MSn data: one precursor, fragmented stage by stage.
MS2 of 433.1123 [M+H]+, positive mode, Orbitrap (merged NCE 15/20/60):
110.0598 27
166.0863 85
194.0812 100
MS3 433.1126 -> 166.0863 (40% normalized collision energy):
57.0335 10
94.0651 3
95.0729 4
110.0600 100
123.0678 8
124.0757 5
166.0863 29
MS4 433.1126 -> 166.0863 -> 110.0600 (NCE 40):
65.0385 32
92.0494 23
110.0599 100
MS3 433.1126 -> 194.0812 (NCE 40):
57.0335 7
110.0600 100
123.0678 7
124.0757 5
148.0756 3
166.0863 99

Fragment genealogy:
C21H26BrN2O3+ -(C12H14BrNO)-> C9H12NO2+ -(C3H4O)-> C6H8NO+
C21H26BrN2O3+ -(C11H14BrN)-> C10H12NO3+
Q: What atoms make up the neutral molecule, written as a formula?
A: C21H25BrN2O3
Q: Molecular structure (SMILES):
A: Cc1ccn(CC(C)(O)C(=O)N2CCC(c3ccc(Br)cc3)CC2)c(=O)c1
